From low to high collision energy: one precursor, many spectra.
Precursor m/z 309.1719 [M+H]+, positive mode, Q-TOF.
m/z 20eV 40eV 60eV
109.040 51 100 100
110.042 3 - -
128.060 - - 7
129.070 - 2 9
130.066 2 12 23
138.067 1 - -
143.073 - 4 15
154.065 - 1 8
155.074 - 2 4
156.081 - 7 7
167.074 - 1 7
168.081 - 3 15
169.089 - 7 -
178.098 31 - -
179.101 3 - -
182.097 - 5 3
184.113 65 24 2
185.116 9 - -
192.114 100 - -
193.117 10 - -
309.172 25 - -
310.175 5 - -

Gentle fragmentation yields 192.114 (C10H14N3O+) as the main ion, while stronger fragmentation makes 109.040 (C5H5N2O+) the main ion.
{"fragments": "192.114 C10H14N3O+, 184.113 C13H14N+, 178.098 C9H12N3O+, 168.081 C12H10N+, 143.073 C10H9N+, 130.066 C9H8N+, 109.040 C5H5N2O+", "formula": "C18H20N4O", "smiles": "Cn1nccc1C(=O)N1CCCCC1c1cc2ccccc2[nH]1"}
